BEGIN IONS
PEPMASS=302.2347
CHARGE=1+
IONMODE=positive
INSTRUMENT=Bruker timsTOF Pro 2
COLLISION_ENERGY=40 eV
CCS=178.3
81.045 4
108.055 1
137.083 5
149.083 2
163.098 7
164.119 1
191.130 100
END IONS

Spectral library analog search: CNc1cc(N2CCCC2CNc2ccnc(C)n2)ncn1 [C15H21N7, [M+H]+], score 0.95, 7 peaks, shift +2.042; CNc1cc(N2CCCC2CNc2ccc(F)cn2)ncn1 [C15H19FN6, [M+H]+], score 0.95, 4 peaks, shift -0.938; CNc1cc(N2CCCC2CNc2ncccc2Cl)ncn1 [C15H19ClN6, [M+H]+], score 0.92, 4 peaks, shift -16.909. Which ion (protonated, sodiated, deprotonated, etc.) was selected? [M+H]+. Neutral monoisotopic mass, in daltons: 301.2266. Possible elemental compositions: C14H28FN5O (-1.2 ppm), C17H27N5 (+2.6 ppm), C16H32ClN3 (-3.5 ppm), C16H31NO4 (+7.0 ppm), C14H31N5S (-8.6 ppm). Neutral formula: C17H27N5. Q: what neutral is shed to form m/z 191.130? C7H13N. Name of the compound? 6-[2-({[(cyclohex-3-en-1-yl)methyl]amino}methyl)pyrrolidin-1-yl]-N-methylpyrimidin-4-amine. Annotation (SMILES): CNc1cc(N2CCCC2CNCC2CC=CCC2)ncn1.
